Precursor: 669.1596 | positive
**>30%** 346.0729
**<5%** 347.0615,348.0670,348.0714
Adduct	[2M+Na]+
Formula	C16H13N5OS
Instrument	Bruker timsTOF Pro 2
Collision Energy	20 eV
Ccs	245.6
